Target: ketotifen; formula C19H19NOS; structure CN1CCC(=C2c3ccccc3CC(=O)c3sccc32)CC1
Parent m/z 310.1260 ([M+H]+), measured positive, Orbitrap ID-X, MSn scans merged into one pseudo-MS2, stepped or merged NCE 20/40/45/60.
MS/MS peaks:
42.0338:10[C2H4N+] 44.0493:6[C2H6N+] 68.0493:5[C4H6N+] 80.0493:11[C5H6N+] 81.0571:13[C5H7N+] 82.0648:8[C5H8N+] 94.0651:18[C6H8N+] 96.0806:91[C6H10N+] 97.0883:8[C6H11N+] 213.0369:11[C13H9OS+] 221.0419:5[C15H9S+] 310.1259:100[C19H20NOS+]
